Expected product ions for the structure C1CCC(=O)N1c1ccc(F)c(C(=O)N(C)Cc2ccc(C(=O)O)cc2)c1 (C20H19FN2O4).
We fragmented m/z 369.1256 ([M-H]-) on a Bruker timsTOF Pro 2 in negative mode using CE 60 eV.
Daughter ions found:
intense: m/z 130.0663 / 133.0336 / 148.0566 / 158.0610 / 178.0669 / 221.0722
moderate: m/z 147.0486 / 149.0646 / 150.0721 / 207.0686 / 261.1033 / 281.1071
CCS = 181.6
